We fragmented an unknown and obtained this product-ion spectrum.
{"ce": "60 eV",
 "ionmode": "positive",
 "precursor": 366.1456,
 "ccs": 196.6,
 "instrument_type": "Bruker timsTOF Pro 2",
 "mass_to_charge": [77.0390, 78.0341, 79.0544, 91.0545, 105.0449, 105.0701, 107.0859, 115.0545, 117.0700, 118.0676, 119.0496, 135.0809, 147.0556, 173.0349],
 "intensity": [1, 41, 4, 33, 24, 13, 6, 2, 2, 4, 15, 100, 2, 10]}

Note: [M+H]+ assumed; M = 366.1456 - 1.0073 = 365.1383 Da.
Within 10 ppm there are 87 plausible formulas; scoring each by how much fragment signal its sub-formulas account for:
C13H19N9O2S +0.2 ppm, 99%
C17H20FN3O5 -1.0 ppm, 99%
C20H19N3O4 +2.1 ppm, 99%
C15H20ClN7O2 +4.4 ppm, 99%
Parsimony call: C20H19N3O4 (+2.1 ppm, RDBE 13) beats C13H19N9O2S, which covers the fragments equally but needs more heteroatom kinds.
MS2 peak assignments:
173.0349 C9H5N2O2+, loss of C11H15NO2
135.0809 C9H11O+, loss of C11H9N3O3
107.0859 C8H11+, loss of C12H9N3O4
105.0701 C8H9+, loss of C12H11N3O4
91.0545 C7H7+, loss of C13H13N3O4; benzyl/tropylium
79.0544 C6H7+, loss of C14H13N3O4
Bond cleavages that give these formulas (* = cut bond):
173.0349 *C(=O)c1cnc2ccccn2c1=O
107.0859 *C(*)c1ccc(C)cc1
105.0701 *C(*)c1ccc(C)cc1
91.0545 *c1ccc(C)cc1
So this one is methyl 3-(4-methylphenyl)-3-({4-oxo-4H-pyrido[1,2-a]pyrimidin-3-yl}formamido)propanoate, C20H19N3O4, with SMILES c1(C(=O)NC(CC(=O)OC)c2ccc(C)cc2)cnc2ccccn2c1=O.
